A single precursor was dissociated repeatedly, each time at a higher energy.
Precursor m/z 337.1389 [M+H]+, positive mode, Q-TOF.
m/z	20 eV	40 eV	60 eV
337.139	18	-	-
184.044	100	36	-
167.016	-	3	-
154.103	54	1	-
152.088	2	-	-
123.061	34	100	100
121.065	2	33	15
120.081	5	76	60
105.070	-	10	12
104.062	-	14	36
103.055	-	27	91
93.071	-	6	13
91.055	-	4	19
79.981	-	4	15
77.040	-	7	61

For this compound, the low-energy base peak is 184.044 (C8H10NO2S+) and the high-energy base peak is 123.061 (C8H8F+).
Q: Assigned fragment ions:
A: 184.044 C8H10NO2S+, 154.103 C9H13FN+, 123.061 C8H8F+, 105.070 C8H9+, 104.062 C8H8+, 79.981 H2NO2S+
Q: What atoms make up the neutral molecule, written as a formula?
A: C17H21FN2O2S
Q: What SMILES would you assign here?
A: Cc1ccc(F)cc1CN(C)C(C)c1ccc(S(N)(=O)=O)cc1
